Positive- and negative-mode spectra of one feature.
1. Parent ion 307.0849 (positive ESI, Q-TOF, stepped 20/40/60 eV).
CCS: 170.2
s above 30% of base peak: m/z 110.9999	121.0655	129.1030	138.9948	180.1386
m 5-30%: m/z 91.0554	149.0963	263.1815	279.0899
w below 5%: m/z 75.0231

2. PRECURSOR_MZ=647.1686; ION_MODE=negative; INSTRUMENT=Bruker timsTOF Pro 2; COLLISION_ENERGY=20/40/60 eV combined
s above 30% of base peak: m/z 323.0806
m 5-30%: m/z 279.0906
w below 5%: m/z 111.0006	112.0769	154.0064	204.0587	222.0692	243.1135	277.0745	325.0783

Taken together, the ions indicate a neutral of 324.0882 from 307.0849 as [M+H-H2O]+, 324.0879 from 647.1686 as [2M-H]-.
{"formula": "C15H17ClN2O4", "fragments": "from the [M+H-H2O]+ precursor, 279.0899 C14H16ClN2O2+, 138.9948 C7H4ClO+, 129.1030 C6H13N2O+, 110.9999 C6H4Cl+, 75.0231 C6H3+", "smiles": "CNC(=O)C1CCC(C(=O)O)N(C(=O)c2ccc(Cl)cc2)C1"}
